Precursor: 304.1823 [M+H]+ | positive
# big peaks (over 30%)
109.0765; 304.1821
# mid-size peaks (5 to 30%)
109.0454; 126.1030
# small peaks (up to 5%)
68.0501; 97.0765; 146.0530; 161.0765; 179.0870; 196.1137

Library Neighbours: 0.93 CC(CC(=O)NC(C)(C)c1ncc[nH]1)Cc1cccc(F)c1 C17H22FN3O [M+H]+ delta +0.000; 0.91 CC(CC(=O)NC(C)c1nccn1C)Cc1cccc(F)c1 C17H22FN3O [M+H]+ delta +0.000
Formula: C17H22FN3O
Fragments: 126.1030 C6H12N3+, 109.0765 C6H9N2+, 109.0454 C7H6F+
Diagnostic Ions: 109.0454 = fluorobenzyl
Smiles: Cc1nc(CNC(=O)CC(C)Cc2cccc(F)c2)[nH]c1C
Name: N-[(4,5-dimethyl-1H-imidazol-2-yl)methyl]-4-(3-fluorophenyl)-3-methylbutanamide
Instrument: Bruker timsTOF Pro 2
Collision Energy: 20/40/60 eV combined
Ccs: 168.1
